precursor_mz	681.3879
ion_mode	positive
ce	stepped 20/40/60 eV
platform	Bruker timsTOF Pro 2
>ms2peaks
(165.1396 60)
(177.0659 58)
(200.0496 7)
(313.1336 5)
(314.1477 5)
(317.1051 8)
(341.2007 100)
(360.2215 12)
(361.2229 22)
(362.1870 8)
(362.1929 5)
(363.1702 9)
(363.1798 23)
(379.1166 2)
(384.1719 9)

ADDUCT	[2M+H]+
NEUTRAL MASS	340.1899
FORMULA	C19H24N4O2
FRAGMENTS	177.0659 C9H9N2O2+, 165.1396 C10H17N2+
SMILES	CC(C)CN(Cc1ccccn1)C(=O)Nc1cnc2c(c1)COCC2
NAME	3-(2-methylpropyl)-1-{5H,7H,8H-pyrano[4,3-b]pyridin-3-yl}-3-[(pyridin-2-yl)methyl]urea
